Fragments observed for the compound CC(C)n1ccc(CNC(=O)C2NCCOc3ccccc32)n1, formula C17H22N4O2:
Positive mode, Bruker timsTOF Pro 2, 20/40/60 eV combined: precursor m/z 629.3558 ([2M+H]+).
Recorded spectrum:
123.0923   9 "C7H11N2+", 140.1190   3 "C7H14N3+", 148.0765   71 "C9H10NO+", 270.1604   5 "C16H20N3O+", 315.1821   100 "C17H23N4O2+"
Collision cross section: 246.3
